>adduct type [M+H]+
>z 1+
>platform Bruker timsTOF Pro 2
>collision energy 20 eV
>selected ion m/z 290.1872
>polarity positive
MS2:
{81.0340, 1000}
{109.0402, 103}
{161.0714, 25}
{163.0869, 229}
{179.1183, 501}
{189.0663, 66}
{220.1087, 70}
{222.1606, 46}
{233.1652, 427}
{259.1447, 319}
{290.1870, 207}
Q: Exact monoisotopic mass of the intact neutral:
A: 289.1790
Q: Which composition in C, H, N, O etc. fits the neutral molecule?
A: C16H23N3O2
Q: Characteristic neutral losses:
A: CH5N (methylamine) to 259.1447
Q: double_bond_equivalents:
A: 7
Q: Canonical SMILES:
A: C(C)C(CC)n1nc(C(=O)N(C)Cc2ccoc2)cc1C
